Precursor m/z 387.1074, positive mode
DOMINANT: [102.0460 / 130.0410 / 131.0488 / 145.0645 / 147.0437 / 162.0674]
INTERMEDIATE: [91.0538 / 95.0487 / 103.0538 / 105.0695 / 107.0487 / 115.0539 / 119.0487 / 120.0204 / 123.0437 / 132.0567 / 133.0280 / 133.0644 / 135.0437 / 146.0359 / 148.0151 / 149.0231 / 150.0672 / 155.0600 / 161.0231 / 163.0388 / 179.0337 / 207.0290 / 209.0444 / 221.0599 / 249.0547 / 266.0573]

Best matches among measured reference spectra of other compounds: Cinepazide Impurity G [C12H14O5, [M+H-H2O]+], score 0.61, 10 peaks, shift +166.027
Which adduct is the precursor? [M+H]+
Candidate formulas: C20H18O8 (-0.1 ppm), C13H19Cl2F3N6 (+0.2 ppm), C10H20Cl2N8O4 (+4.3 ppm); 89 CHNOPSFCl formulas within 5 ppm
MolecularFormula: C20H18O8
Determine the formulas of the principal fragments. 179.0337 C9H7O4+; 162.0674 C10H10O2+; 147.0437 C9H7O2+; 145.0645 C10H9O+; 131.0488 C9H7O+; 130.0410 C9H6O+; 103.0538 C8H7+; 102.0460 C8H6+
Q: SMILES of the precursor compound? C(O)C1Oc2c(c(OC)cc3ccc(=O)oc23)OC1c1ccc(O)c(OC)c1
What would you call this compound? Cleomiscosin A
Producer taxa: Hibiscus taiwanensis, Brucea javanica, Jatropha multifida and 9 more
Which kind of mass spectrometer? Orbitrap ID-X
Energy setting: NCE 60
